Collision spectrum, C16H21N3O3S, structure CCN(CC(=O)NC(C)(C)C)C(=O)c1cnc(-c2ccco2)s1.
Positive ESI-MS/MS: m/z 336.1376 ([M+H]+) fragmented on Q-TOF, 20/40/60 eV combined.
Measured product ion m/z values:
mass_to_charge <- c(122.0064, 124.0219, 150.0013, 152.0169, 177.9964, 235.0539, 263.0488, 336.1382)
y <- c(3, 6, 54, 8, 100, 14, 48, 19)
